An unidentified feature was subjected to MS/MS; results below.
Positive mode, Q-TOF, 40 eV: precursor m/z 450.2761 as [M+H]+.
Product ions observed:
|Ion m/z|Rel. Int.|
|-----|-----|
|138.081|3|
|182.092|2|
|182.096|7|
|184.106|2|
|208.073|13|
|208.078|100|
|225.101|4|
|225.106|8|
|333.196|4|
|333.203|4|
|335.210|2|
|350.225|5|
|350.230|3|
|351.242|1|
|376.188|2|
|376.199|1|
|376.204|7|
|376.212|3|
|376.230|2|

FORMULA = C24H36FN3O4
SMILES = CC(C)(C)OC(=O)NCC1CCC(CNC(=O)c2ccc(N3CCOCC3)c(F)c2)CC1
